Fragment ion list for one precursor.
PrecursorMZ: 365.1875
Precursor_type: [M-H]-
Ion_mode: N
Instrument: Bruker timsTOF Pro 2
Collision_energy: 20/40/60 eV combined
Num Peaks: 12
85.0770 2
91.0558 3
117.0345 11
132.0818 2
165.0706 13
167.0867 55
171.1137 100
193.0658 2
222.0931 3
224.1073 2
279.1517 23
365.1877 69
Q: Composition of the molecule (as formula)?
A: C22H26N2O3
Q: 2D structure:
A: CC(CC(=O)O)N1CCN(C(=O)C(c2ccccc2)c2ccccc2)CC1
Q: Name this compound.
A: 3-[4-(2,2-diphenylacetyl)piperazin-1-yl]butanoic acid
